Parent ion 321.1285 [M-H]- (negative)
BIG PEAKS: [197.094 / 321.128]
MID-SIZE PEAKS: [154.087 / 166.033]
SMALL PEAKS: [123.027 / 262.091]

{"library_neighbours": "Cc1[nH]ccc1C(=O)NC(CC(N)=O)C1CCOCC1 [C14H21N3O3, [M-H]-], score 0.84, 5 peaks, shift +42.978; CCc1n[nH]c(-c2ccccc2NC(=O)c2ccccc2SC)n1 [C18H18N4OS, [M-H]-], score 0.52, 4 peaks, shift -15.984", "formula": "C16H22N2O3S", "precursor_ion": "C16H21N2O3S-", "smiles": "NC(=O)CC(NC(=O)c1sccc1C1CC1)C1CCOCC1", "name": "3-[(3-cyclopropylthiophen-2-yl)formamido]-3-(oxan-4-yl)propanamide", "instrument": "Bruker timsTOF Pro 2", "collision_energy": "20 eV", "ccs": "179.6"}
